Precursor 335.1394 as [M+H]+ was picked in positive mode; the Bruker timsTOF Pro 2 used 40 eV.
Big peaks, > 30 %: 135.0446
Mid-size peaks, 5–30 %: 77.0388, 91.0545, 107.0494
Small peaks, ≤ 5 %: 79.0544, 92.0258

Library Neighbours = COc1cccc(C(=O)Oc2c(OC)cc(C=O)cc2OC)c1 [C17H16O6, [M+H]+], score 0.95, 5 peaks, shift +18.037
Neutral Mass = 334.1317
Formula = C20H18N2O3
Smiles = COc1ccc(C(=O)Nc2cccn(Cc3ccccc3)c2=O)cc1
